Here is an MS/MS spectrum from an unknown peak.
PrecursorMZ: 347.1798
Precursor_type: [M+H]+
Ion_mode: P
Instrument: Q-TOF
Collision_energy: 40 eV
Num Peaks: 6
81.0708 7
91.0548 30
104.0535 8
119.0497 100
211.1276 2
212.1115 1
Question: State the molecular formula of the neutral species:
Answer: C19H26N2O2S
Question: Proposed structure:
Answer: Cc1cccc(C(=O)NC2CCC(C(=O)N3CCSCC3)CC2)c1
